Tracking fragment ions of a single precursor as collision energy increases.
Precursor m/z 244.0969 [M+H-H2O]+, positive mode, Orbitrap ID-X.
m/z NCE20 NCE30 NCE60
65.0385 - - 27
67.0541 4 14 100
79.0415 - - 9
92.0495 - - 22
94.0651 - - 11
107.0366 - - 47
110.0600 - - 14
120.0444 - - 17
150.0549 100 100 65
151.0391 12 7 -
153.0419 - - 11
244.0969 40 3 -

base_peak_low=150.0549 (C8H8NO2+); base_peak_high=67.0541 (C5H7+)
Q: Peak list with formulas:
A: 153.0419 C7H7NO3+; 151.0391 C8H7O3+; 150.0549 C8H8NO2+; 120.0444 C7H6NO+; 110.0600 C6H8NO+; 107.0366 C6H5NO+; 94.0651 C6H8N+; 92.0495 C6H6N+
Q: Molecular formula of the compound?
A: C14H15NO4
Q: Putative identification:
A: 4-(cyclopent-3-ene-1-amido)-2-methoxybenzoic acid
Q: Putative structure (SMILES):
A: COc1cc(NC(=O)C2CC=CC2)ccc1C(=O)O
